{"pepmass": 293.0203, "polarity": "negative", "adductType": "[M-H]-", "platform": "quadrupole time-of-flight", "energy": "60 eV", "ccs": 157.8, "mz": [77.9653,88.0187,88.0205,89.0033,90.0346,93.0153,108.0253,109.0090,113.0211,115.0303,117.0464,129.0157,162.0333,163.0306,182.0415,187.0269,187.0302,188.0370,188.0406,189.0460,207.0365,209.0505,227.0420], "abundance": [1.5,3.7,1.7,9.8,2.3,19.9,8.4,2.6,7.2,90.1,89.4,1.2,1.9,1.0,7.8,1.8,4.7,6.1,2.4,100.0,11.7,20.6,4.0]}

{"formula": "C13H8F2N2O2S", "smiles": "N#Cc1cccc(NS(=O)(=O)c2ccc(F)cc2F)c1"}
